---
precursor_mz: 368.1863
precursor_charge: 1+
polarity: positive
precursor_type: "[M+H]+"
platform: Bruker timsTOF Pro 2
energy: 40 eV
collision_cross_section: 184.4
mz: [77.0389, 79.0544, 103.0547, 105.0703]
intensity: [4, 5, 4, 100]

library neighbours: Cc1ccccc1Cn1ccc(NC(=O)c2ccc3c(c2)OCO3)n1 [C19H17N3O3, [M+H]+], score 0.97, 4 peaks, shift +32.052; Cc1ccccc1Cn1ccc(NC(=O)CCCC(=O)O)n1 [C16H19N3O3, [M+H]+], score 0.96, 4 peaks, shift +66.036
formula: C22H25NO4
smiles: Cc1ccccc1COC(C)C(=O)N1CC(C(=O)O)C(c2ccccc2)C1
